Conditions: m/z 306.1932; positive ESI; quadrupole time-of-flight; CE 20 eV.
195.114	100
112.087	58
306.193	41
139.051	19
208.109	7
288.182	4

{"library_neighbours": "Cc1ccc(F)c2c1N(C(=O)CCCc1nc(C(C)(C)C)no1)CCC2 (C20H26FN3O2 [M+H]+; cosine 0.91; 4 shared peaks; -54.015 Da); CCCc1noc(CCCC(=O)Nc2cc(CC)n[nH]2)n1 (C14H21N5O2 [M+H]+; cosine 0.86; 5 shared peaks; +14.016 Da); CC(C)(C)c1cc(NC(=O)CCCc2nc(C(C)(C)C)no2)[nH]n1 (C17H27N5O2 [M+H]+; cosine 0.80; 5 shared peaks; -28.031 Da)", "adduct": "[M+H]+", "neutral_mass": "305.1852", "candidate_formulas": "C12H24FN5O3 (-1.3 ppm), C15H23N5O2 (+2.5 ppm), C13H28N3O3P (-3.0 ppm), C14H28ClN3O2 (-3.5 ppm); 10 CHNOPSFCl formulas within 10 ppm", "formula": "C15H23N5O2", "smiles": "CCc1cc(NC(=O)CCCc2nc(C(C)(C)C)no2)[nH]n1"}
